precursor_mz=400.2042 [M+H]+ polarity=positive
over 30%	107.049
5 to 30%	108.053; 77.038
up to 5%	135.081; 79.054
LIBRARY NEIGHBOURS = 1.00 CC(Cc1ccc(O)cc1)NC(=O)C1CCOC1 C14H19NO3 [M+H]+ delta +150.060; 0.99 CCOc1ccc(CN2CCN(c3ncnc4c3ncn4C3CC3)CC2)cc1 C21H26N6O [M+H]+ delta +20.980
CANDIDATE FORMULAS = C22H26FN3O3 (+2.8 ppm), C16H35Cl2N5S (-5.3 ppm), C27H26FNO (-7.3 ppm); 79 CHNOPSFCl formulas within 10 ppm
FORMULA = C22H26FN3O3
FRAGMENTS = 135.081 C9H11O+, 107.049 C7H7O+, 77.038 C6H5+
GROUPS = amide; tertiary amine; benzene ring; piperazine; aryl fluoride
SMILES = CCOc1ccc(CN2CCN(C(=O)CNC(=O)c3ccccc3F)CC2)cc1
INSTRUMENT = Bruker timsTOF Pro 2
COLLISION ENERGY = 60 eV
CCS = 194.3
